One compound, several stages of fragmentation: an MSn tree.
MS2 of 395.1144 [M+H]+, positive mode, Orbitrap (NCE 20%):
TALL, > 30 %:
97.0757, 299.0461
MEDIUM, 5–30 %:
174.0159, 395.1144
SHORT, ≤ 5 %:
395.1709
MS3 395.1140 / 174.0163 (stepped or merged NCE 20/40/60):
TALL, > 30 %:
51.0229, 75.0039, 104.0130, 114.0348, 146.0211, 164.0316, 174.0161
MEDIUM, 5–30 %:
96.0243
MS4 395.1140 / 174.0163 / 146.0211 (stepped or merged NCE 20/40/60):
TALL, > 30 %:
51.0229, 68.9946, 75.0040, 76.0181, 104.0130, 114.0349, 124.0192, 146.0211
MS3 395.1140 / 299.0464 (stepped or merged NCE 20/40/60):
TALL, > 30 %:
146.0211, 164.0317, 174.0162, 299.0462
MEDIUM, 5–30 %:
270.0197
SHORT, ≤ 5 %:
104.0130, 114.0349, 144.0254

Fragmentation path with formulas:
C18H18F3N4OS+, minus C11H15N3S gives C7H3F3NO+, minus CO gives C6H3F3N+
C18H18F3N4OS+, minus C5H8N2 gives C13H10F3N2OS+
formula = C18H17F3N4OS
smiles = Cc1cc(C)n(C(CNC(=O)c2ccc(C(F)(F)F)nc2)c2ccsc2)n1
